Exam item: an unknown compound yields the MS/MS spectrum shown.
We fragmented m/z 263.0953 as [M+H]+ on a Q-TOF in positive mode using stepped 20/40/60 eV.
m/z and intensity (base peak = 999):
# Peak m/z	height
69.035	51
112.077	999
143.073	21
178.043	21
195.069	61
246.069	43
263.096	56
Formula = C14H15ClN2O
Smiles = O=C(NCCn1ccc2cc(Cl)ccc21)C1CC1
